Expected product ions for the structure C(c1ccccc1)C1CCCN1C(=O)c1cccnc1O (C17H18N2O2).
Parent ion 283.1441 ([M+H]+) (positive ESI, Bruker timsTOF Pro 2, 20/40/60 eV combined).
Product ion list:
mz:66.034 abundance:3 id:C4H4N+
mz:91.054 abundance:27 id:C7H7+
mz:94.029 abundance:28 id:C5H4NO+
mz:115.055 abundance:3 id:C9H7+
mz:117.070 abundance:8 id:C9H9+
mz:121.040 abundance:3 id:C6H5N2O+
mz:122.024 abundance:100 id:C6H4NO2+
mz:139.050 abundance:8 id:C6H7N2O2+
mz:145.102 abundance:12 id:C11H13+
mz:151.051 abundance:13 id:C7H7N2O2+
mz:162.128 abundance:22 id:C11H16N+
mz:265.134 abundance:9 id:C17H17N2O+
mz:283.145 abundance:37 id:C17H19N2O2+
